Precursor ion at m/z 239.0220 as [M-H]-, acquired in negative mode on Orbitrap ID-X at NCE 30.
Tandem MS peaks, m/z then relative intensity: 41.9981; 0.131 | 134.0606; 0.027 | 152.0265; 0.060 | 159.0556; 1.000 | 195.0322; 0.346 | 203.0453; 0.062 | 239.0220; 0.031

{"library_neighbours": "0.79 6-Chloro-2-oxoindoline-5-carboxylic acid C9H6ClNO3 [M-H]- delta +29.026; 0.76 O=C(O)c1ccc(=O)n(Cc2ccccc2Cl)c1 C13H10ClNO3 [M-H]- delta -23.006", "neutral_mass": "240.0302", "candidate_formulas": "C6H7F3N4OS (0.0 ppm), C8H13FO3S2 (+1.1 ppm), C9H9N2O4P (-3.0 ppm), C10H9ClN2O3 (-3.7 ppm); 12 CHNOPSFCl formulas within 5 ppm", "formula": "C10H9ClN2O3", "precursor_ion": "C10H8ClN2O3-", "diagnostic_ions": "41.9981 = cyanate", "smiles": "O=C(O)c1ccc(Cl)c(N2CCNC2=O)c1", "name": "4-chloro-3-(2-oxoimidazolidin-1-yl)benzoic acid"}
